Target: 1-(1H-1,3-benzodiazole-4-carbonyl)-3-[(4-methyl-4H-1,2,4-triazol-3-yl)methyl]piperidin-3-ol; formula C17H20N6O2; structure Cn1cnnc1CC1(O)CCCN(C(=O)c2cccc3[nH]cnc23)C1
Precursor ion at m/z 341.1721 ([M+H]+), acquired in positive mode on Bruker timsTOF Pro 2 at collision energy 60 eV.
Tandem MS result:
<peaks>
84.056   3 C3H6N3+
90.034   20 C6H4N+
96.081   11 C6H10N+
98.071   7 C4H8N3+
117.045   100 C7H5N2+
145.040   82 C8H5N2O+
</peaks>
Ion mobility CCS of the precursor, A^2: 176.2
